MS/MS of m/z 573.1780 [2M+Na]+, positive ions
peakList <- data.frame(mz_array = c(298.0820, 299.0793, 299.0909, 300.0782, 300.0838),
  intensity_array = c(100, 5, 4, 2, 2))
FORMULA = C10H17N3O4S
INSTRUMENT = Bruker timsTOF Pro 2
COLLISION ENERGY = 20 eV
CCS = 237.2
